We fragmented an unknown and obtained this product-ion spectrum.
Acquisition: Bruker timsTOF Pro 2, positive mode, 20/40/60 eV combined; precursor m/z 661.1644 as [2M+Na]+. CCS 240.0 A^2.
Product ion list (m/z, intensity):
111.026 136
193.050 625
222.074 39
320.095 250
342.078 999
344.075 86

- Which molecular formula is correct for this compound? C16H17NO4S
- Structure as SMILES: COc1cc(C(=O)NCc2sccc2C)cc2c1OCCO2
